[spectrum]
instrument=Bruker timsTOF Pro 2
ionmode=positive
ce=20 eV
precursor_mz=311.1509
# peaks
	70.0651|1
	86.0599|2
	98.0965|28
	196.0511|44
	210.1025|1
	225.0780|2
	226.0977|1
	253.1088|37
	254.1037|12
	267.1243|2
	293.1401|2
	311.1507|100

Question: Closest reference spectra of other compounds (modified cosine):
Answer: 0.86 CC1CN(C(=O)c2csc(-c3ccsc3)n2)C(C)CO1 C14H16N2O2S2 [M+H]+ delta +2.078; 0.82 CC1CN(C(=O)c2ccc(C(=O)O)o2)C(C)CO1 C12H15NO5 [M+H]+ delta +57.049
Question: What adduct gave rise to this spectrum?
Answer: [M+H]+
Question: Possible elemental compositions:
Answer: C8H20FN8O2P (+1.7 ppm), C17H18N4O2 (+2.1 ppm), C15H23N2O3P (-3.2 ppm), C14H28ClO3P (-9.1 ppm); 33 CHNOPSFCl formulas within 10 ppm
Question: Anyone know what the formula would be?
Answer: C17H18N4O2
Question: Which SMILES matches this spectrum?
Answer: CC1CN(C(=O)c2ccn(-c3cccc(C#N)c3)n2)CCCO1
Question: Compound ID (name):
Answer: 3-[3-(2-methyl-1,4-oxazepane-4-carbonyl)-1H-pyrazol-1-yl]benzonitrile
